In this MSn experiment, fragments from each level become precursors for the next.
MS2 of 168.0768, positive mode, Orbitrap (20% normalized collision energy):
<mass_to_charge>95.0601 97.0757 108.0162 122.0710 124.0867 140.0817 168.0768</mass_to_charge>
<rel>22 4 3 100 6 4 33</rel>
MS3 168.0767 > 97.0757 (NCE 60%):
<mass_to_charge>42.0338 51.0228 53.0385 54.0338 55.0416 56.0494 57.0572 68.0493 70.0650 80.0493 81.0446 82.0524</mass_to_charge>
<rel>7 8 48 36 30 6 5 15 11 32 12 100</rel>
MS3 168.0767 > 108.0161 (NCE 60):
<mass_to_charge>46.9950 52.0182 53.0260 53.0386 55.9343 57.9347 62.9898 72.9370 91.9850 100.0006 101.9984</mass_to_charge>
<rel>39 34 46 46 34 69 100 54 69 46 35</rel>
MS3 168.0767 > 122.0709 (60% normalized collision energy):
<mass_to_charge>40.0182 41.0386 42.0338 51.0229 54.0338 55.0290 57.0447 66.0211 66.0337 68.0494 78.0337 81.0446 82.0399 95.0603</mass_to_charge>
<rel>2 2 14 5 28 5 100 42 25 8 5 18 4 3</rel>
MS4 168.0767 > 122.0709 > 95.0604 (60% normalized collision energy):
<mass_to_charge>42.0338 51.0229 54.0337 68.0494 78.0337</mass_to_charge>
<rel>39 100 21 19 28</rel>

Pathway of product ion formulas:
C7H10N3O2+ -(CH2O2)-> C6H8N3+ -(CHN)-> C5H7N2+
{"adduct": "[M+H]+", "formula": "C7H9N3O2", "smiles": "CNc1nc(C)cc(C(=O)O)n1"}
